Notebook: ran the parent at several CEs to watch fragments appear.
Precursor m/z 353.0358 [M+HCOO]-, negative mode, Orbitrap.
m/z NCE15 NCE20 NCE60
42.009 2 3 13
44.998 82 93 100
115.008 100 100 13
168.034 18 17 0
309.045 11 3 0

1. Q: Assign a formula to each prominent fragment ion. 309.045 C8H9N10S2-; 115.008 C2H3N4S-
2. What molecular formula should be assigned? C8H8N10S2
3. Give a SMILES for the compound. Cn1nnnc1Sc1ccc(Sc2nnnn2C)nn1
